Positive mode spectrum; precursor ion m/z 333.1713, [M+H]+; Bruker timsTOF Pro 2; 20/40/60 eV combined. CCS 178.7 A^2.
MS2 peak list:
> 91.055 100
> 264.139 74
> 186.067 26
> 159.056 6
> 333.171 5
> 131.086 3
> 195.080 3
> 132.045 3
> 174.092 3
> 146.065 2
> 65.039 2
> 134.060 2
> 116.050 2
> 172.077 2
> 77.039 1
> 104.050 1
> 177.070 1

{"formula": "C20H20N4O", "smiles": "O=C(c1ccccc1Cn1cncn1)N(Cc1ccccc1)C1CC1"}
